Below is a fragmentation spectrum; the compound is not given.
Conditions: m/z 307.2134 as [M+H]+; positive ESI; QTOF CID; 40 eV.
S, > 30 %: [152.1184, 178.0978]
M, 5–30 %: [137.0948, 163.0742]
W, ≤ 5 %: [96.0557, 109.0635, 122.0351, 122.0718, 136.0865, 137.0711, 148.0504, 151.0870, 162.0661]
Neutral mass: 306.2056. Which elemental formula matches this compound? C16H26N4O2. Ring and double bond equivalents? 6. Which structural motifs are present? urea; pyrimidine. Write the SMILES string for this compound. c1nc(C(C)(C)C)ncc1NC(=O)NC(C)C1CCOCC1.
